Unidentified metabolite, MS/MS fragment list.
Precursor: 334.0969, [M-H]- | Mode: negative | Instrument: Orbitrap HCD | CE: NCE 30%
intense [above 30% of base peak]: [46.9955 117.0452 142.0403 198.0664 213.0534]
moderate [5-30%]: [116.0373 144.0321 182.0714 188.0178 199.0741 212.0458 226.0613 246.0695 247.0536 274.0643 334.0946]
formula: C14H17N5O3S
smiles: COC(=O)C(CCSC)NC(=O)c1ccc(-n2cnnn2)cc1
